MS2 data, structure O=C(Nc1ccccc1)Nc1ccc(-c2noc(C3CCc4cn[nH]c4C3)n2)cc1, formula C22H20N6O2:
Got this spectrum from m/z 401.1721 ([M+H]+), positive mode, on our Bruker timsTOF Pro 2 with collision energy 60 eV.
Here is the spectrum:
Peak m/z,Height,Ion
77.039,15,C6H5+
80.050,7,C5H6N+
81.045,9,C4H5N2+
81.058,5,
92.050,2,C6H6N+
93.058,10,C6H7N+
94.066,50,C6H8N+
104.050,6,C7H6N+
105.047,2,C6H5N2+
106.053,4,C6H6N2+
119.061,3,C7H7N2+
121.076,100,C7H9N2+
134.072,3,C7H8N3+
149.072,3,
160.051,4,C8H6N3O+
